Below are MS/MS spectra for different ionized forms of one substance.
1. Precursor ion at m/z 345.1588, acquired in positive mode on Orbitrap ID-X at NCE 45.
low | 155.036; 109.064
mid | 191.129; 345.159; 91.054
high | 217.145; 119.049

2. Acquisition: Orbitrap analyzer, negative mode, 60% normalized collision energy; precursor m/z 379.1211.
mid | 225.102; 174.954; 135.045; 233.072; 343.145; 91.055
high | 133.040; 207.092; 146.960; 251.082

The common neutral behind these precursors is 344.1515 from 345.1588 as [M+H]+; 344.1517 from 379.1211 as [M+Cl]-.
{"formula": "C22H20N2O2", "fragments": "from the [M+H]+ precursor, 119.049 C8H7O+, 91.054 C7H7+", "smiles": "c1ccc(NC(=O)c2ccccc2C)c(NC(=O)c2ccccc2C)c1"}
